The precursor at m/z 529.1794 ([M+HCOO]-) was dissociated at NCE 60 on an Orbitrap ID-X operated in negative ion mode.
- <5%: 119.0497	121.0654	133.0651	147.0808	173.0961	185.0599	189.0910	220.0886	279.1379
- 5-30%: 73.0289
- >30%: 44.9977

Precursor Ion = C26H32ClF2O7-
Fragments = 189.0910 C12H13O2-; 73.0289 C3H5O2-; 44.9977 CHO2-
Formula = C25H31ClF2O5
Rdbe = 9
Groups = ester, ketone, alcohol, steroid-type tetracycle
Smiles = CCC(=O)OC1(C(=O)CCl)C(C)CC2C3CC(F)C4=CC(=O)C=CC4(C)C3(F)C(O)CC21C
Name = Halobetasol propionate
